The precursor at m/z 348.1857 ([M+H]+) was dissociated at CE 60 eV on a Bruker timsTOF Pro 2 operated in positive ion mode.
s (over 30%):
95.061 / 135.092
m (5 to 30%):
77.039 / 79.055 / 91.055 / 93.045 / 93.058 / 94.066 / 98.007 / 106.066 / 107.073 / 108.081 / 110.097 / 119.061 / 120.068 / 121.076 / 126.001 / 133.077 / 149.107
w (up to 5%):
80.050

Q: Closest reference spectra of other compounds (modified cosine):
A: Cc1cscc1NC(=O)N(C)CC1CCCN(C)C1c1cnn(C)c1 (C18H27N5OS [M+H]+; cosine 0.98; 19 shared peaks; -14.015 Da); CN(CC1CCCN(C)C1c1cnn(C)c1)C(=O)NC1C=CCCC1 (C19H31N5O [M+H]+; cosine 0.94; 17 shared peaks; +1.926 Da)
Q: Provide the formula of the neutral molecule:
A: C17H25N5OS
Q: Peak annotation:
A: 135.092 C8H11N2+; 120.068 C7H8N2+; 108.081 C7H10N+; 95.061 C5H7N2+; 94.066 C6H8N+
Q: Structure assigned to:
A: 1-methyl-1-{[(2R,3S)-1-methyl-2-(1-methyl-1H-pyrazol-4-yl)piperidin-3-yl]methyl}-3-(thiophen-3-yl)urea
Q: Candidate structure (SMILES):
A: N1(C)CCCC(CN(C)C(=O)Nc2ccsc2)C1c1cnn(C)c1
